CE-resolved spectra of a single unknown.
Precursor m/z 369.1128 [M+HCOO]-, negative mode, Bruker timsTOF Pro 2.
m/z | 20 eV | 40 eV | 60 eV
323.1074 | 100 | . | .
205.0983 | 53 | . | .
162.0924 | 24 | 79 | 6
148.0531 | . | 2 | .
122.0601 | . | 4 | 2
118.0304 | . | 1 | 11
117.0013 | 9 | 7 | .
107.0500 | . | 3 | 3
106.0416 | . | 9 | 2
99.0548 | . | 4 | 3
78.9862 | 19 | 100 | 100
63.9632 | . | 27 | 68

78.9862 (CH3O2S-) becomes the base peak at high energy, while 323.1074 (C15H19N2O4S-) holds that role at low energy.
- What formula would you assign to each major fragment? 323.1074 C15H19N2O4S-; 205.0983 C11H13N2O2-; 162.0924 C10H12NO-; 118.0304 C7H4NO-; 78.9862 CH3O2S-; 63.9632 O2S-
- Neutral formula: C15H20N2O4S
- Proposed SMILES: C=CCOc1ccccc1CNC(=O)NC1CCS(=O)(=O)C1
- Substance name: 3-(1,1-dioxo-1lambda6-thiolan-3-yl)-1-{[2-(prop-2-en-1-yloxy)phenyl]methyl}urea
